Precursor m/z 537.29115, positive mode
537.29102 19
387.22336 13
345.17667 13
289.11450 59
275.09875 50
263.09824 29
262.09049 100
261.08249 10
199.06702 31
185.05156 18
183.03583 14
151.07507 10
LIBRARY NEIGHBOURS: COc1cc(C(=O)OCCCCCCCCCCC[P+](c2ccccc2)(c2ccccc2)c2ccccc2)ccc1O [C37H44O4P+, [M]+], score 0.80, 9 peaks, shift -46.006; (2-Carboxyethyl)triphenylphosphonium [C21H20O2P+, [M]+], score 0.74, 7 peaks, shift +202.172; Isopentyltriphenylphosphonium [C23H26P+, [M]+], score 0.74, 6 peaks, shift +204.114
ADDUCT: [M]+
FORMULA: C36H42O2P+
NAME: SKQ-1 ion
SMILES: c1ccc([P+](CCCCCCCCCCC2=CC(=O)C(C)=C(C)C2=O)(c2ccccc2)c2ccccc2)cc1
INSTRUMENT: Orbitrap ID-X
COLLISION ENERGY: NCE 60
